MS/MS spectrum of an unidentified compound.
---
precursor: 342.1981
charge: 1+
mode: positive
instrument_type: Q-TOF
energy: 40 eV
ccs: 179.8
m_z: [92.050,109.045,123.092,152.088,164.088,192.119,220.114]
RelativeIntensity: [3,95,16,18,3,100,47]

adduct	[M+H]+
formula	C20H24FN3O
smiles	CN(Cc1ccccn1)C(=O)C1CCCN(Cc2cccc(F)c2)C1
